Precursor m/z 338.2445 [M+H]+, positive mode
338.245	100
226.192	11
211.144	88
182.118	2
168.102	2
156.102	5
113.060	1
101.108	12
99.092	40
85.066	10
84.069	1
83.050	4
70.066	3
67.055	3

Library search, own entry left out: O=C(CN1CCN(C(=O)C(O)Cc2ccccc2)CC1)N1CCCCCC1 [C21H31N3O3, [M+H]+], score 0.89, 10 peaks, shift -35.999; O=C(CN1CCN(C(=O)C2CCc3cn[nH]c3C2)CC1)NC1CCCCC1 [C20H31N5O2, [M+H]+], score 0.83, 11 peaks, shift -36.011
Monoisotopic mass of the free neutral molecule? 337.2365
Which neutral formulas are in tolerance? C18H31N3O3 (+2.0 ppm), C16H36NO4P (-2.9 ppm), C17H36ClNO3 (-3.4 ppm), C13H32ClN7O (+4.6 ppm), C16H28FN7 (-5.3 ppm); 17 CHNOPSFCl formulas within 10 ppm
What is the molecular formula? C18H31N3O3
Annotated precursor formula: C18H32N3O3+
Neutral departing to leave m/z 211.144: C7H13NO
Structure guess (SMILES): CC1CCCCN1C(=O)CN1CCN(C(=O)C2CCOCC2)CC1
Instrument: Bruker timsTOF Pro 2
Energy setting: 20/40/60 eV combined
CCS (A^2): 194.6
